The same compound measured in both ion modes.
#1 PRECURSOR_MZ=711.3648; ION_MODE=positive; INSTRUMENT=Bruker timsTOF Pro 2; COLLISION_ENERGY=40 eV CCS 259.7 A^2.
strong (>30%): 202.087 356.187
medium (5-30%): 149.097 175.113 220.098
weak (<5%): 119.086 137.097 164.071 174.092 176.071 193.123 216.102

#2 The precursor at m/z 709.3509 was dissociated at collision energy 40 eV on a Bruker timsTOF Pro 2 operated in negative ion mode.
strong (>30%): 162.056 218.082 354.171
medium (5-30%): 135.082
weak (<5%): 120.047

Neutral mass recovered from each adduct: 355.1788 from 711.3648 as [2M+H]+; 355.1791 from 709.3509 as [2M-H]-.
Question: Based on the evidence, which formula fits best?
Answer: C21H25NO4
Question: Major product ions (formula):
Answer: from the [2M+H]+ precursor, 356.187 C21H26NO4+; 220.098 C12H14NO3+; 202.087 C12H12NO2+; 175.113 C12H15O+; 149.097 C10H13O+
Question: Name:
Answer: 7-[2-hydroxy-3-(2,3,6-trimethylphenoxy)propoxy]-1,2,3,4-tetrahydroquinolin-2-one
Question: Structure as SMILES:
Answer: Cc1ccc(C)c(OCC(O)COc2ccc3c(c2)NC(=O)CC3)c1C
